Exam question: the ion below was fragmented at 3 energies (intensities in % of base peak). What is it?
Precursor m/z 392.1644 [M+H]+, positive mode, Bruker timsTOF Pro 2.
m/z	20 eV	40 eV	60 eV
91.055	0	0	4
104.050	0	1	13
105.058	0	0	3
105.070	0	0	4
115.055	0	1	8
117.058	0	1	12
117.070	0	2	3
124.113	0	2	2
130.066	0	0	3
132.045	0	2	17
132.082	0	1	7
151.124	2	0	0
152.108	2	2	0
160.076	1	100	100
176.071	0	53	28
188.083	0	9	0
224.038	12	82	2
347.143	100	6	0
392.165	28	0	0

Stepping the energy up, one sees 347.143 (C18H23N2O3S+) lose its lead to 160.076 (C10H10NO+).
Q: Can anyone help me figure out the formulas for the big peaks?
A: 347.143 C18H23N2O3S+; 224.038 C10H10NO3S+; 160.076 C10H10NO+; 132.045 C8H6NO+; 117.058 C8H7N+; 104.050 C7H6N+
Q: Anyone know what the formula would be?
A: C19H25N3O4S
Q: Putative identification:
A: 1-[4-(2-oxopyrrolidin-1-yl)benzenesulfonyl]-octahydro-1H-indole-2-carboxamide
Q: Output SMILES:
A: NC(=O)C1CC2CCCCC2N1S(=O)(=O)c1ccc(N2CCCC2=O)cc1
